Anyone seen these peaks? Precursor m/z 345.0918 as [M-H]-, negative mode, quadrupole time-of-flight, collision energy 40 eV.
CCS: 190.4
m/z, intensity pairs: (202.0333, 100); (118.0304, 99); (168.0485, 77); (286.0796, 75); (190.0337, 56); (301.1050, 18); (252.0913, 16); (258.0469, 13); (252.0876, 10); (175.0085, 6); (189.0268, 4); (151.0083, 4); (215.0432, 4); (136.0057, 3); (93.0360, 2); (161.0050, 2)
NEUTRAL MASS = 346.0987
PRECURSOR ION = C17H17N2O4S-
FRAGMENTS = 301.1050 C16H17N2O2S-, 286.0796 C15H14N2O2S-, 258.0469 C13H10N2O2S-, 202.0333 C11H8NOS-, 190.0337 C10H8NOS-, 189.0268 C10H7NOS-, 118.0304 C7H4NO-
NEUTRAL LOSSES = CO2 (carbon dioxide) to 301.1050
FORMULA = C17H18N2O4S
RDBE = 10
GROUPS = carboxylic acid; amide; methoxy; benzene ring; piperidine; thiazole
SMILES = COc1ccc(-c2ncc(C(=O)N3CCCCC3C(=O)O)s2)cc1
NAME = 1-[2-(4-methoxyphenyl)-1,3-thiazole-5-carbonyl]piperidine-2-carboxylic acid
